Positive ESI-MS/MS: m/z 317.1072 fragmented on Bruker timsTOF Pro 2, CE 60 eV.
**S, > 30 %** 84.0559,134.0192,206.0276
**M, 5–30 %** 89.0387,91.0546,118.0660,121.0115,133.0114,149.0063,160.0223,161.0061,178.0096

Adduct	[M+H]+
Formula	C15H16N4O2S
Smiles	CCOC(=O)c1cc2cc(NCc3nncn3C)ccc2s1
Name	ethyl 5-{[(4-methyl-4H-1,2,4-triazol-3-yl)methyl]amino}-1-benzothiophene-2-carboxylate
